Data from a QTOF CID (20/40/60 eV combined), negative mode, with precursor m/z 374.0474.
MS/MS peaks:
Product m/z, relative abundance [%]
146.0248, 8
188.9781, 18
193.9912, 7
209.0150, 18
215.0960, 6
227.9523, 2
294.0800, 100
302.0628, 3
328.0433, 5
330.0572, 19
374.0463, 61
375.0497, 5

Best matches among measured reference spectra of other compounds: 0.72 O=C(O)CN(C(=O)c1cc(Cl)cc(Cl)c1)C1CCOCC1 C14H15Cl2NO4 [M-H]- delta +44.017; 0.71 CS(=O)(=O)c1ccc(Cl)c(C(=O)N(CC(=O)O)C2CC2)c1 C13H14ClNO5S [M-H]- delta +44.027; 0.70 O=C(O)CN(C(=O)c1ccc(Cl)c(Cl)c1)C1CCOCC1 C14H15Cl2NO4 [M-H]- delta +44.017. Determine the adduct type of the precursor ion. [M-H]-. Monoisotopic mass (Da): 375.0543. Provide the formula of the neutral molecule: C15H18ClNO6S. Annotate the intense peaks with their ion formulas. 330.0572 C14H17ClNO4S-; 328.0433 C14H15ClNO4S-; 302.0628 C13H17ClNO3S-; 294.0800 C14H16NO4S-; 215.0960 C13H13NO2-; 193.9912 C8H4NO3S-; 188.9781 C7H6ClO2S-. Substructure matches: carboxylic acid; amide; sulfone; benzene ring; aryl chloride. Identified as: 2-[1-(2-chloro-5-methanesulfonylphenyl)-N-(oxan-4-yl)formamido]acetic acid. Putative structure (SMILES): CS(=O)(=O)c1ccc(Cl)c(C(=O)N(CC(=O)O)C2CCOCC2)c1.
